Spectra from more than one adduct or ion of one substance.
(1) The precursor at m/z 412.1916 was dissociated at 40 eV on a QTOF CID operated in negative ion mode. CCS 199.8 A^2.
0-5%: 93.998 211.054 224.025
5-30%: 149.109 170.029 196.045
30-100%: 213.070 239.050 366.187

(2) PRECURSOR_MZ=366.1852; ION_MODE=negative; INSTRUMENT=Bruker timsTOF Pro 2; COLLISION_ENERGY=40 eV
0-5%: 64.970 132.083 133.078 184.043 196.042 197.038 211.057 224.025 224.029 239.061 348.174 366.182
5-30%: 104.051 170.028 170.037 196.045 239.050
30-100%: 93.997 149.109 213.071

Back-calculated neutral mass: 367.1934 from 412.1916 as [M+HCOO]-; 367.1925 from 366.1852 as [M-H]-.
Formula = C18H29N3O3S
Fragments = from the [M+HCOO]- precursor, 366.187 C18H28N3O3S-, 239.050 C10H11N2O3S-, 213.070 C9H13N2O2S-, 170.029 C7H8NO2S-, 149.109 C9H13N2-
Smiles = CNS(=O)(=O)c1cccc(C(C)NC(=O)NC2CCC(C)(C)CC2)c1
Name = 1-(4,4-dimethylcyclohexyl)-3-{1-[3-(methylsulfamoyl)phenyl]ethyl}urea
